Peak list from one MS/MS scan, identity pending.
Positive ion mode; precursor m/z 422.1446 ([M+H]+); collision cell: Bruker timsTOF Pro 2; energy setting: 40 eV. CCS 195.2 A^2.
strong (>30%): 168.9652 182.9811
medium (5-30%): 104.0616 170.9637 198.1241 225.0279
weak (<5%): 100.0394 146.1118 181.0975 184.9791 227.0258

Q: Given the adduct [M+H]+, what is the neutral mass? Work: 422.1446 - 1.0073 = 421.1373 Da.
Allowing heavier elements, C20H28BrN3O2 fits at +2.0 ppm (RDBE 8).
Key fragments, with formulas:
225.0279 C11H14Br+, loss of C9H15N3O2
198.1241 C9H16N3O2+, loss of C11H13Br
182.9811 C8H8Br+, loss of C12H21N3O2
Matched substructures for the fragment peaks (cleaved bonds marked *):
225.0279 *C(C)(c1ccc(Br)cc1)C(C)C
198.1241 *NC(=O)CCc1nc(C(C)(C)C)no1
182.9811 *C(*)(C)c1ccc(Br)cc1
The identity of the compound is CC(C)C(C)(NC(=O)CCc1nc(C(C)(C)C)no1)c1ccc(Br)cc1, formula C20H28BrN3O2.
